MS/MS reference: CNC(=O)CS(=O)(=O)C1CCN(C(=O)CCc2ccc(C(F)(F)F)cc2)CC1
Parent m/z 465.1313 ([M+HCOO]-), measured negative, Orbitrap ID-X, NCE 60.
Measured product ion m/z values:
# Strong (>30%)
136.0075 [C3H6NO3S-] / 93.9967 [CH4NO2S-] / 78.9858 [CH3O2S-] / 72.0453 [C3H6NO-] / 63.9622 [O2S-]
# Medium (5-30%)
64.9700 [HO2S-]
# Weak (<5%)
134.9997 [C3H5NO3S-] / 44.9980
